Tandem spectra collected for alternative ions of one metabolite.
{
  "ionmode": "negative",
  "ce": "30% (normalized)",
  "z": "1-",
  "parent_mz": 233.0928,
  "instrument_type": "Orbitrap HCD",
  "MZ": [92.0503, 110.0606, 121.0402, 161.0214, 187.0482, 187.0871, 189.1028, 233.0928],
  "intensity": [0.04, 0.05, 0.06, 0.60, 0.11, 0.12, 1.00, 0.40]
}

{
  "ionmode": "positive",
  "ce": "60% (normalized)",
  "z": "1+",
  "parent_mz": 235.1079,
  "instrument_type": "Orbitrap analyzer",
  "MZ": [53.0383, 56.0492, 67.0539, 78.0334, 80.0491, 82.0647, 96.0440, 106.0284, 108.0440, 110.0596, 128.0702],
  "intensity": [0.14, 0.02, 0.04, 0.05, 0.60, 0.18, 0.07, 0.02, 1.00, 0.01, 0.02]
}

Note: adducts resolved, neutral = 234.1001 from 233.0928 as [M-H]-, 234.1006 from 235.1079 as [M+H]+.
Give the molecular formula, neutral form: C12H14N2O3
Peak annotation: from the [M+H]+ precursor, 108.0440 C6H6NO+; 96.0440 C5H6NO+; 82.0647 C5H8N+; 80.0491 C5H6N+; 53.0383 C4H5+
Structure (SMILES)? O=C(O)C1CCN(C(=O)c2cccnc2)CC1
